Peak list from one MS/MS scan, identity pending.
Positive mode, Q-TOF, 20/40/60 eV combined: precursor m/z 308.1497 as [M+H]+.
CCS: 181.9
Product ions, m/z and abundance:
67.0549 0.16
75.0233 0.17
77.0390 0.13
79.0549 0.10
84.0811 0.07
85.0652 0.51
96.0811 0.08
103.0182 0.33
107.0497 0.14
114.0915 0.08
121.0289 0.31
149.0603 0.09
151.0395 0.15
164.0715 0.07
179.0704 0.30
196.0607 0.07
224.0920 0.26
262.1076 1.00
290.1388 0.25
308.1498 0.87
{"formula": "C16H21NO5", "smiles": "c1(C(=O)OCC)ccc(OCC(=O)NCC2CCCO2)cc1"}
